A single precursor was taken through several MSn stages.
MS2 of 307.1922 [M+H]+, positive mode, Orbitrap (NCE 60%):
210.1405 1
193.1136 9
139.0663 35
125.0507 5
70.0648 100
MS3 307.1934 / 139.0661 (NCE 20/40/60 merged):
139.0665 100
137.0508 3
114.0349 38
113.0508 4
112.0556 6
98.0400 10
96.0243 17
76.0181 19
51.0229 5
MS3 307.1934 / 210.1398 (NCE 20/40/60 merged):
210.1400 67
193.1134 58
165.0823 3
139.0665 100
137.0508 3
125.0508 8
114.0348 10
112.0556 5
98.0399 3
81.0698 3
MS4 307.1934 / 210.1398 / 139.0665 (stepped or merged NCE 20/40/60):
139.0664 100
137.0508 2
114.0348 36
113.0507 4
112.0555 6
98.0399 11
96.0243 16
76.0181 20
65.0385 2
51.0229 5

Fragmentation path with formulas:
C16H24FN4O+, minus C9H16N2O gives C7H8FN2+
C16H24FN4O+, minus C5H7NO gives C11H17FN3+, minus C4H9N gives C7H8FN2+
1. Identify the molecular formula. C16H23FN4O
2. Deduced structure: O=C(NCC1CCCN(c2ccc(F)cn2)C1)C1CCCN1
